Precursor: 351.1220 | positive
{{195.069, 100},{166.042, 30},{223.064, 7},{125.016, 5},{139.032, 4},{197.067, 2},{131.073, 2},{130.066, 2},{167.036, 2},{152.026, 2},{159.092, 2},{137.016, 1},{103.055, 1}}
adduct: [M+H]+
candidate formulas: C16H19ClN4O3 (+0.4 ppm), C18H19FO6 (-5.3 ppm), C9H21F2N4O6P (-5.6 ppm), C17H22N2O2S2 (+7.0 ppm); 99 CHNOPSFCl formulas within 10 ppm
formula: C16H19ClN4O3
precursor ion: C16H20ClN4O3+
fragments: 223.064 C11H12ClN2O+, 195.069 C10H12ClN2+, 166.042 C9H9ClN+, 125.016 C7H6Cl+
smiles: COCCc1noc(CN2CCNC(=O)C2c2ccccc2Cl)n1
instrument: Bruker timsTOF Pro 2
collision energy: 40 eV
ccs: 176.7
